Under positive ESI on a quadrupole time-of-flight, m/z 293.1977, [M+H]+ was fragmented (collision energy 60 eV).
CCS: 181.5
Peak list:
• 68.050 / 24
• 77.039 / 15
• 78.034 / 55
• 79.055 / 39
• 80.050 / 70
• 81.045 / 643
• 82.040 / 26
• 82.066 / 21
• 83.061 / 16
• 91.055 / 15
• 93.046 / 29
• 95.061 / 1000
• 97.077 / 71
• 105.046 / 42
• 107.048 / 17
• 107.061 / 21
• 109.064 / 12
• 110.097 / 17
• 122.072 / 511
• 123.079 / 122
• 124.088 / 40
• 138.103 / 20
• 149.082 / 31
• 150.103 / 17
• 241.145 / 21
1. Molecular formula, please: C15H24N4O2
2. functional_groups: amide; aniline nitrogen; pyrimidine
3. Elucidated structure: CNc1nc(C)cc(C(=O)NC2CC(C)(C)OC2(C)C)n1
